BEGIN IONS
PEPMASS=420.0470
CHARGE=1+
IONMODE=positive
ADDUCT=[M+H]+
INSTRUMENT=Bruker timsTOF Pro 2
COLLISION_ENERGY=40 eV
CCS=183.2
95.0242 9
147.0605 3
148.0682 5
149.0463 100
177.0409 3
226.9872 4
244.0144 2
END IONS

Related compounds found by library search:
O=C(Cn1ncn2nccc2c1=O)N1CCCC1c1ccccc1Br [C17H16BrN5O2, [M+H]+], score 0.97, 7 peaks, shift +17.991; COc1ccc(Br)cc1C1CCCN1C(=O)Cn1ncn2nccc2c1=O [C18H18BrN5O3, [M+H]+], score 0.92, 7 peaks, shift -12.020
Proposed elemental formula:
C17H15BrFN5O2
Which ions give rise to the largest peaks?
226.9872 C10H9BrF+; 149.0463 C6H5N4O+; 148.0682 C10H9F+
Putative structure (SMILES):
O=C(Cn1ncn2nccc2c1=O)N1CCCC1c1ccc(Br)c(F)c1
